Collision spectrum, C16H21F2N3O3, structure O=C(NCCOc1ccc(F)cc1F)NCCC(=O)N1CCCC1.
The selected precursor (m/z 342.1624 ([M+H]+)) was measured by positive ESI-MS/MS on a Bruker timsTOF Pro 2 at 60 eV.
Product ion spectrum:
m/e,norm. int.,Ion
72.0816,34,C4H10N+
96.0814,3,C6H10N+
98.0240,3,C4H4NO2+
98.0607,100,C5H8NO+
98.0969,12,C6H12N+
114.0921,14,C6H12NO+
126.0919,100,C7H12NO+
169.0976,8,C8H13N2O2+
